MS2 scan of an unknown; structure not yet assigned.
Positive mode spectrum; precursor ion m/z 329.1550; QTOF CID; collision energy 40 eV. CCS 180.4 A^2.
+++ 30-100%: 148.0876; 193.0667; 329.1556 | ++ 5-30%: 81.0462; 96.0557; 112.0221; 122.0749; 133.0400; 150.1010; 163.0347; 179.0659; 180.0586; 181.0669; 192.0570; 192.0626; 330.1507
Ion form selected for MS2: [M+H]+. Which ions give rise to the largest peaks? 193.0667 C9H11N3S+; 180.0586 C8H10N3S+; 163.0347 C8H7N2S+; 148.0876 C8H10N3+; 81.0462 C4H5N2+. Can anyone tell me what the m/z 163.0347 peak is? C8H7N2S+. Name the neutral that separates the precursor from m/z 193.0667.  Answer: C7H10N3. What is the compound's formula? C16H20N6S. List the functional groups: aniline nitrogen; piperidine; thiophene; pyrazole; pyrimidine. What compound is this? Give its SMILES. Cc1nc(N2CCC(c3cc(N)[nH]n3)CC2)c2c(C)csc2n1.
